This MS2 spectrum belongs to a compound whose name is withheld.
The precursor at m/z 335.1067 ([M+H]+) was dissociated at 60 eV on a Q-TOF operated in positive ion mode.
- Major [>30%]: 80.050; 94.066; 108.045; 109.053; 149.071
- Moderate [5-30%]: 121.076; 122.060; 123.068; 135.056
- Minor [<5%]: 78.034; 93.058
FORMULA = C16H18N2O4S
SMILES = COc1ccc(C)cc1S(=O)(=O)N1CCOc2nc(C)ccc21
